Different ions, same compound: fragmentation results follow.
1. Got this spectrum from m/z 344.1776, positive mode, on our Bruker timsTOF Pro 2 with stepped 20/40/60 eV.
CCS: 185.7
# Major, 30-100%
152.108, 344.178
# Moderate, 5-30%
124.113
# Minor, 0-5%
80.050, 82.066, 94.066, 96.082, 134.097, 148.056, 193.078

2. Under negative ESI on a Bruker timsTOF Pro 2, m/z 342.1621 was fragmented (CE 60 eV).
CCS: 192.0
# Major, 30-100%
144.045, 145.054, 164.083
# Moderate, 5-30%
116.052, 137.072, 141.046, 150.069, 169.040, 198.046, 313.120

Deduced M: 343.1703 from 344.1776 as [M+H]+; 343.1694 from 342.1621 as [M-H]-.
FORMULA: C19H22FN3O2
FRAGMENTS: from the [M+H]+ precursor, 193.078 C10H10FN2O+; 152.108 C9H14NO+; 124.113 C8H14N+; 96.082 C6H10N+; 82.066 C5H8N+
SMILES: c1cccc(-c2onc(NC(=O)C3CCN(C4CC4)CC3)c2C)c1F
